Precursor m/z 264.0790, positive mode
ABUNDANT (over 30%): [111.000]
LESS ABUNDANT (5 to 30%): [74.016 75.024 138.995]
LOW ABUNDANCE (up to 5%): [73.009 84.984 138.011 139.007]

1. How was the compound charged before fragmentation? [M+H-NH3]+
2. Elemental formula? C14H17ClN2O2
3. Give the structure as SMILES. NC(=O)CN(C(=O)c1cccc(Cl)c1)C1CCCC1
4. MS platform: Bruker timsTOF Pro 2
5. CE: 60 eV
6. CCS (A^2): 157.8
